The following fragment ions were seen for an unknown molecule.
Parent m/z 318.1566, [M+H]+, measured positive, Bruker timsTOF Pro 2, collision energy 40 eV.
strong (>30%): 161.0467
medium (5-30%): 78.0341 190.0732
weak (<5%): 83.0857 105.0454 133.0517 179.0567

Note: [M+H]+ assumed; M = 318.1566 - 1.0073 = 317.1493 Da.
Entry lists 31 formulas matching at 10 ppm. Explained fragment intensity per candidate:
C15H19N5O3 +1.7 ppm, 100%
C13H24N3O4P -3.5 ppm, 100%
C9H20N9O2P +4.9 ppm, 100%
Rather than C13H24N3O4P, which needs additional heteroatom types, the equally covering C15H19N5O3 is selected (+1.7 ppm, RDBE 9).
Fragment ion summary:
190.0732 C8H8N5O+, loss of C7H12O2
161.0467 C7H5N4O+, loss of C8H15NO2
Portions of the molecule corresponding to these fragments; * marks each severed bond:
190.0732 *CN(*)C(=O)c1ccnc2c1nnn2C
161.0467 *C(=O)c1ccnc2c1nnn2C
Taken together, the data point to Cn1nnc2c(C(=O)N(CC(=O)O)C3CCCCC3)ccnc21 (C15H19N5O3).
